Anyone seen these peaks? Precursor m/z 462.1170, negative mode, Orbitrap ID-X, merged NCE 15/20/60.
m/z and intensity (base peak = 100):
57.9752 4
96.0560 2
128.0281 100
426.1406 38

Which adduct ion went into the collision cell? [M+Cl]-. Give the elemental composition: C21H22FN5O2S. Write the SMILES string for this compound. CCc1nc2sc(C(c3ccco3)N3CCN(c4ccccc4F)CC3)c(O)n2n1.
